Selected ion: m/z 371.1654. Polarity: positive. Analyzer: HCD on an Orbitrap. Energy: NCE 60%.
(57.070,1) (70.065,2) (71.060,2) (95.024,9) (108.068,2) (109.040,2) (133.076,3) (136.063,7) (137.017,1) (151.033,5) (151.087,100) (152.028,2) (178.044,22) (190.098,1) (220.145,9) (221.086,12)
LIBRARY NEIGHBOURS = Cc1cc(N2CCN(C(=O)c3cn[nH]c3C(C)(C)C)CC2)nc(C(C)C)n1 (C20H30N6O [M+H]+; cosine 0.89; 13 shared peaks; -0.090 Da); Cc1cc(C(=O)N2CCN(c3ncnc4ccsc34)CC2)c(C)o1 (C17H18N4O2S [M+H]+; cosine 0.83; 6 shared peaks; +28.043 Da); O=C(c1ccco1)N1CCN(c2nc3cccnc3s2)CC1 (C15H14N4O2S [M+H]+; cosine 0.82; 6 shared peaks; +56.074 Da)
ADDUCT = [M+H]+
NEUTRAL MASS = 370.1576
FORMULA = C18H22N6OS
FRAGMENTS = 221.086 C10H13N4S+; 220.145 C12H18N3O+; 178.044 C8H8N3S+; 151.087 C8H11N2O+; 136.063 C7H8N2O+; 133.076 C8H9N2+; 95.024 C4H3N2O+
RDBE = 11
SMILES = CC(C)(C)c1[nH]ncc1C(=O)N1CCN(c2ncnc3sccc23)CC1
